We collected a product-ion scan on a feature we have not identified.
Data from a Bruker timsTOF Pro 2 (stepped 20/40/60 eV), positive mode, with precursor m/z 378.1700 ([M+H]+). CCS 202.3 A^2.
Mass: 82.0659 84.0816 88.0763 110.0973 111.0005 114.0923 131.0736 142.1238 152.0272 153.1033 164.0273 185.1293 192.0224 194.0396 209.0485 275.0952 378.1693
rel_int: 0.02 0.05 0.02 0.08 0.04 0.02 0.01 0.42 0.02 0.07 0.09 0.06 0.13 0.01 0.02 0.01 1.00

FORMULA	C18H24ClN5O2
SMILES	COCCN1CCCC(NC(=O)c2nnn(-c3cccc(Cl)c3)c2C)C1
